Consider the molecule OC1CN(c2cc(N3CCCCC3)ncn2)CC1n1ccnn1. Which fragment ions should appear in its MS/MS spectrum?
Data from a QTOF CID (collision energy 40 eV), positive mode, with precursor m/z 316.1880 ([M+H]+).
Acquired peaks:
231.1614 <100> "C13H19N4+",
229.1454 <18> "C13H17N4+",
191.1299 <13> "C10H15N4+",
247.1561 <11> "C13H19N4O+",
203.1298 <5> "C11H15N4+",
219.1613 <4> "C12H19N4+",
180.1140 <3>,
146.0720 <3> "C8H8N3+",
176.1192 <2> "C10H14N3+",
135.0922 <2>
